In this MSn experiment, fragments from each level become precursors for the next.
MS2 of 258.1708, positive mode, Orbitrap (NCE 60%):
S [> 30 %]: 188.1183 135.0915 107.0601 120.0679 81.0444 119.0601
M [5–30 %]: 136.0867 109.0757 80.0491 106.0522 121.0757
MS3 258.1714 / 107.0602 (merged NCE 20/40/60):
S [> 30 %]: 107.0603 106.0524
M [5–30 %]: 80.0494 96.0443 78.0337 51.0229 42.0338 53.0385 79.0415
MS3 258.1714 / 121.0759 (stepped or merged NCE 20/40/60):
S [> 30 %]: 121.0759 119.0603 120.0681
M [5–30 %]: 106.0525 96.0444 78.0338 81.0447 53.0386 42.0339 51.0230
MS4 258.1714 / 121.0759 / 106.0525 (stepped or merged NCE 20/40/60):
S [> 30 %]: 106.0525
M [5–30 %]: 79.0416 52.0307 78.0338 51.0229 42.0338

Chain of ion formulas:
C14H20N5+, minus C8H13N3 gives C6H7N2+
C14H20N5+, minus C7H11N3 gives C7H9N2+, minus CH3 gives C6H6N2+
1. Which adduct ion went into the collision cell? [M+H]+
2. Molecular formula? C14H19N5
3. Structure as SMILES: Cc1cnc(C)c(N2CCC(c3ncc[nH]3)CC2)n1
